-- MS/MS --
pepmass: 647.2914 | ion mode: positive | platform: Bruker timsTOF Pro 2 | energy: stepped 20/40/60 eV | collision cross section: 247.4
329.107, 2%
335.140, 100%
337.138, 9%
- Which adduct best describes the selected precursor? [2M+Na]+
- Formula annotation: C15H24N2O3S
- Assign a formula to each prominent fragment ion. 335.140 C15H24N2NaO3S+
- Equivalents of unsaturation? 5
